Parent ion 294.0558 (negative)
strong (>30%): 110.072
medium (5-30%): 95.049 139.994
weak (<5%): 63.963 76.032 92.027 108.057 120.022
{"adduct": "[M-H]-", "neutral_mass": "295.0627", "formula": "C12H13N3O4S", "groups": "carboxylic acid, sulfonamide, benzene ring, pyrazole", "smiles": "Cc1cc(NS(=O)(=O)c2cccc(C(=O)O)c2)n(C)n1", "instrument": "Bruker timsTOF Pro 2", "collision_energy": "40 eV", "ccs": "164.0"}
